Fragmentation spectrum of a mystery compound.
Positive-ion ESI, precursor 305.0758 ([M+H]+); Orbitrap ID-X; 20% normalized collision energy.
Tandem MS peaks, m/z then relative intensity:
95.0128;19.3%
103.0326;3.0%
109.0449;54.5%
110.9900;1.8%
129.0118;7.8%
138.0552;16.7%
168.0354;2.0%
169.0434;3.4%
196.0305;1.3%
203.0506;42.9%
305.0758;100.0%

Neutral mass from [M+H]+: 305.0758 - 1.0073 = 304.0685 Da.
Accurate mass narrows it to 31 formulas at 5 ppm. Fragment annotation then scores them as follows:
C15H13FN2O2S +1.1 ppm, 100%
C12H14F2N2O3S -2.6 ppm, 72%
C12H11F3N2O4 +4.7 ppm, 59%
C14H18ClFO2S -4.9 ppm, 55%
Highest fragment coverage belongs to C15H13FN2O2S, which deviates by +1.1 ppm and has RDBE 10.
Top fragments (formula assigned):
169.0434 C7H9N2OS+, loss of C8H5FO
138.0552 C7H8NO2+, loss of C8H6FNS
129.0118 C4H5N2OS+, loss of C11H9FO
109.0449 C7H6F+, loss of C8H8N2O2S; fluorobenzyl
95.0128 C5H3O2+, loss of C10H11FN2S
Fragment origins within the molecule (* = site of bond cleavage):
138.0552 *CCN(*)C(=O)c1ccco1
129.0118 *SC1=NCCN1C(*)=O
109.0449 *Cc1cccc(F)c1
95.0128 *C(=O)c1ccco1
The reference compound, O=C(c1ccco1)N1CCN=C1SCc1cccc(F)c1, has the formula C15H13FN2O2S.
